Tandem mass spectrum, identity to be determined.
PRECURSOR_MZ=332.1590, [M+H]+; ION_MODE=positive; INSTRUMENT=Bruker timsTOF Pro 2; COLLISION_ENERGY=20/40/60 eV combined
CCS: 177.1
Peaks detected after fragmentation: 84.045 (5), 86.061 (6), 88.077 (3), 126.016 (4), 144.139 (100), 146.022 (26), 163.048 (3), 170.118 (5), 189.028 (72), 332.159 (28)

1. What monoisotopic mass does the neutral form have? 331.1508
2. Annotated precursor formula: C15H21F3N3O2+
3. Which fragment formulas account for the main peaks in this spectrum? 189.028 C7H4F3N2O+, 170.118 C9H16NO2+, 146.022 C6H3F3N+, 144.139 C8H18NO+, 86.061 C4H8NO+
4. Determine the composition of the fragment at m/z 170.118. C9H16NO2+
5. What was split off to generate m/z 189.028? C8H17NO
6. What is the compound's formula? C15H20F3N3O2
7. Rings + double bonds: 6
8. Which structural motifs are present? urea, pyridine, trifluoromethyl
9. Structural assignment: CC(C)C1CN(C(=O)Nc2cc(C(F)(F)F)ccn2)CCCO1
